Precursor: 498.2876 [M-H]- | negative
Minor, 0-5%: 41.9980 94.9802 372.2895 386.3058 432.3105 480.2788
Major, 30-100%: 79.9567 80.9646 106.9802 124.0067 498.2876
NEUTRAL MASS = 499.2968
CANDIDATE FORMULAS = C24H42ClF4N3O (-0.8 ppm), C27H41ClF3N3 (+1.5 ppm), C26H45NO6S (-3.8 ppm), C24H42ClN5O4 (+4.7 ppm); 50 CHNOPSFCl formulas within 5 ppm
FORMULA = C26H45NO6S
FRAGMENTS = 124.0067 C2H6NO3S-; 106.9802 C2H3O3S-; 80.9646 HO3S-; 79.9567 O3S-
DIAGNOSTIC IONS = 124.0067 = taurine, 79.9567 = SO3 radical anion
CLASS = Steroids and steroid derivatives / Bile acids, alcohols and derivatives
NP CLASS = Terpenoids; Steroids; Cholane steroids
SMILES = CC(CCC(=O)NCCS(=O)(=O)O)C1CCC2C3C(O)CC4CC(O)CCC4(C)C3CCC12C
REPORTED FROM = Homo sapiens
INSTRUMENT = Orbitrap ID-X
COLLISION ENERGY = NCE 75%
